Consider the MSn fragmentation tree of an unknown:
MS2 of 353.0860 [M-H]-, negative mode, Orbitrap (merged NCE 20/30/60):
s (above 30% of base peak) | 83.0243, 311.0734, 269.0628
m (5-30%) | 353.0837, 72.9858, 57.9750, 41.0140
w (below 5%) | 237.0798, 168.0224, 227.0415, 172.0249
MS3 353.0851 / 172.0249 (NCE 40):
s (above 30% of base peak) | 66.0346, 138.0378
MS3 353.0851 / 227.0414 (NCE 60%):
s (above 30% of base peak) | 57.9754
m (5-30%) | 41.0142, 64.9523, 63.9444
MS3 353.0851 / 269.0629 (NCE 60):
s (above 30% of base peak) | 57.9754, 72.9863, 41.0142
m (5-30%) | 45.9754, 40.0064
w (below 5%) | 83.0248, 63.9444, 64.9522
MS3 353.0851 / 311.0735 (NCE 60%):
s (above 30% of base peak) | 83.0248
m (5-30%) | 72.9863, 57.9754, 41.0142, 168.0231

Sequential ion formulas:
C13H17N6O2S2-, minus C2H2O gives C11H15N6OS2-
FORMULA	C13H18N6O2S2
SMILES	C(CCCCc1nnc(NC(C)=O)s1)c1nnc(NC(C)=O)s1
